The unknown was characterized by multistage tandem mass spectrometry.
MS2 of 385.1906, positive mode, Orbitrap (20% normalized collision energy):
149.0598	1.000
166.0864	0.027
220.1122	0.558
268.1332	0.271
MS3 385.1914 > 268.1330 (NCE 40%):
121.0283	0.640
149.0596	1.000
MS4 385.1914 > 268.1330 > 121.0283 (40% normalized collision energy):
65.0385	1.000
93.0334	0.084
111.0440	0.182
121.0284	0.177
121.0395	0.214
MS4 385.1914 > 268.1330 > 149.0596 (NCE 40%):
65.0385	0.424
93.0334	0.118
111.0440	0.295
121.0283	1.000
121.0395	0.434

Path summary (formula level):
C25H25N2O2+ -(C8H7N)-> C17H18NO2+ -(C10H13N)-> C7H5O2+
C25H25N2O2+ -(C8H7N)-> C17H18NO2+ -(C8H9N)-> C9H9O2+
adduct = [M+H]+
formula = C25H24N2O2
smiles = CCOc1ccc(C(=O)NCC(c2ccccc2)c2c[nH]c3ccccc23)cc1
name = 4-ethoxy-N-[2-(1H-indol-3-yl)-2-phenylethyl]benzamide
